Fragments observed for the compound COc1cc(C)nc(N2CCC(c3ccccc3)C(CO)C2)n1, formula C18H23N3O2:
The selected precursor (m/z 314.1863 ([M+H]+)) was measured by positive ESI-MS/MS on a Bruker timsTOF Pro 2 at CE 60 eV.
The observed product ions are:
192.1137 Th, 10
166.0979 Th, 34
164.0819 Th, 11
162.0664 Th, 18
152.0822 Th, 27
151.0738 Th, 9
150.0665 Th, 9
129.0698 Th, 20
128.0622 Th, 26
123.0556 Th, 100
117.0702 Th, 23
115.0547 Th, 43
109.0764 Th, 9
107.0608 Th, 8
96.0448 Th, 9
93.0455 Th, 16
91.0547 Th, 52
84.0449 Th, 13
83.0610 Th, 15
83.0246 Th, 22
